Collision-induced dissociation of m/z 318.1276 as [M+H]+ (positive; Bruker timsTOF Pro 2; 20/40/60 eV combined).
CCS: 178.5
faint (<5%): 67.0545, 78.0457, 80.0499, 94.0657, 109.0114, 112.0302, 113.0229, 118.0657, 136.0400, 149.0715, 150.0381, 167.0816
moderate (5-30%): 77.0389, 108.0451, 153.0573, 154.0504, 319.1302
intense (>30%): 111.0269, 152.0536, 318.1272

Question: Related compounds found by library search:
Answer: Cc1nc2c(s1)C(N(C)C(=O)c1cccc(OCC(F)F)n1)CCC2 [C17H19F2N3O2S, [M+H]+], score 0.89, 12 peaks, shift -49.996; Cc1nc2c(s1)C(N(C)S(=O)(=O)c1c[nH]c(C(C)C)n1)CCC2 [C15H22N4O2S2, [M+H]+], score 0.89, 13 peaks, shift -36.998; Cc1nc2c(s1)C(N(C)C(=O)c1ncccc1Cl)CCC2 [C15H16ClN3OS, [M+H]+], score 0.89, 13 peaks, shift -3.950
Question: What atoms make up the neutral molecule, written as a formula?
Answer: C16H19N3O2S
Question: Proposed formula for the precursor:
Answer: C16H20N3O2S+
Question: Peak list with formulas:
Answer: 152.0536 C8H10NS+, 111.0269 C6H7S+, 108.0451 C6H6NO+, 94.0657 C6H8N+, 77.0389 C6H5+
Question: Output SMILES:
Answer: Cc1cc(O)nc(C(=O)N(C)C2CCCc3nc(C)sc32)c1
